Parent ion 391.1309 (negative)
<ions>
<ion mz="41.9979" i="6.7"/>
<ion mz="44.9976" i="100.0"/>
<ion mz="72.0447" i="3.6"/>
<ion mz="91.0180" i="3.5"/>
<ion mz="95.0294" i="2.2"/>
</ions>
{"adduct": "[M+HCOO]-", "neutral_mass": "346.1329", "formula": "C18H19FN2O4", "precursor_ion": "C19H20FN2O6-", "fragments": "44.9976 CHO2-, 41.9979 CNO-", "diagnostic_ions": "41.9979 = cyanate", "groups": "alcohol, urea, benzene ring, aryl fluoride", "smiles": "CC(O)(CNC(=O)NCc1ccc(F)cc1)c1ccc2c(c1)OCO2", "instrument": "Orbitrap ID-X", "collision_energy": "NCE 60"}
